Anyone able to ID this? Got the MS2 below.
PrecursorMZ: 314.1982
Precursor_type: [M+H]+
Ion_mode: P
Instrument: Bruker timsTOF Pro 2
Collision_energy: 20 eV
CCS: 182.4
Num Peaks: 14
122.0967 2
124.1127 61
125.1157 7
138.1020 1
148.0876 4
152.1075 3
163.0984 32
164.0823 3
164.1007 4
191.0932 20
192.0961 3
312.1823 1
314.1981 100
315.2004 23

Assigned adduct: [M+H]+. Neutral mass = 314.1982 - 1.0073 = 313.1909 Da.
How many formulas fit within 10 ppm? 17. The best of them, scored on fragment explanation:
C14H24FN5O2 -1.5 ppm, 64%
C17H23N5O +2.1 ppm, 77%
C15H28N3O2P -3.2 ppm, 44%
C17H31NS2 +3.6 ppm, 51%
C14H27N5OS -8.6 ppm, 64%
Best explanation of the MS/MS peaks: C17H23N5O (+2.1 ppm, RDBE 9).
Major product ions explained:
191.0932 C9H11N4O+, loss of C8H13N
163.0984 C8H11N4+, loss of C9H13NO
148.0876 C8H10N3+, loss of C9H14N2O
124.1127 C8H14N+, loss of C9H10N4O
Substructure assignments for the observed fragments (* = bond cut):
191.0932 *c1nc(-c2ccc(N(C)C)cn2)no1
124.1127 *C12CCCCC1NCC2
Conclusion: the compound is c1cc(-c2noc(C34CCCCC3NCC4)n2)ncc1N(C)C, formula C17H23N5O.
Exact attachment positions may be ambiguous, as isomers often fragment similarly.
